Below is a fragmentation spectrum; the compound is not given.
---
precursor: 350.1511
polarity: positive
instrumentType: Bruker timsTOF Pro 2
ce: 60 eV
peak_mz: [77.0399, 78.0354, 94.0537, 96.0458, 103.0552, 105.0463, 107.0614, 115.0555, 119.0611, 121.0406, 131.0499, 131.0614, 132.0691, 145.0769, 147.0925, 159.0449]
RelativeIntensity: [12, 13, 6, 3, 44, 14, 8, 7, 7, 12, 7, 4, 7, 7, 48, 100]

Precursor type [M+H]+; M(neutral) = 350.1511 - 1.0073 = 349.1438 Da.
Formula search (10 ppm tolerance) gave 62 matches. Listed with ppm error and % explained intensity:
C17H20FN3O4 +0.1 ppm, 100%
C13H19N9OS +1.4 ppm, 100%
C20H19N3O3 +3.4 ppm, 100%
Tied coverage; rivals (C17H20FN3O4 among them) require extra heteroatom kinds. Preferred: C20H19N3O3, +3.4 ppm, RDBE 13.
Major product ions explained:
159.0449 C10H7O2+, loss of C10H13N3O
147.0925 C9H11N2+, loss of C11H9NO3
121.0406 C6H5N2O+, loss of C14H15NO2
105.0463 C6H5N2+, loss of C14H15NO3
103.0552 C8H7+, loss of C12H13N3O3
78.0354 C5H4N+, loss of C15H16N2O3
77.0399 C6H5+, loss of C14H15N3O3; phenyl
Confirmed: Cc1c(C(=O)NC2CCCN(c3cccnc3)C2=O)oc2ccccc12 (C20H19N3O3).
